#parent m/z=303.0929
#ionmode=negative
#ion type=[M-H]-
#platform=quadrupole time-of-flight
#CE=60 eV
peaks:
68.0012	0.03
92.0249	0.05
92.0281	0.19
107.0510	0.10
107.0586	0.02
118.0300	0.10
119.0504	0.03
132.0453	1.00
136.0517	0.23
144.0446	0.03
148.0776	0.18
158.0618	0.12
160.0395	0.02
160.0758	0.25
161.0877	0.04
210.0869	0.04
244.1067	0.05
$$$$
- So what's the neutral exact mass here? 304.0994
- Formula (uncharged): C14H16N4O2S
- Compound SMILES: c1c(OC)cccc1C1CCCN1C(=O)Nc1nncs1
